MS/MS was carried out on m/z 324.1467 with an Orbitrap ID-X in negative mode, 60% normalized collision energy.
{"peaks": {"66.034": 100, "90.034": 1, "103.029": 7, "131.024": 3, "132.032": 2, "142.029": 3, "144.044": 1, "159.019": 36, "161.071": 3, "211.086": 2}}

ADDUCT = [M-H]-
FORMULA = C17H19N5O2
SMILES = CC(C)n1nnc2ccc(NC(=O)CCn3cccc3)cc2c1=O
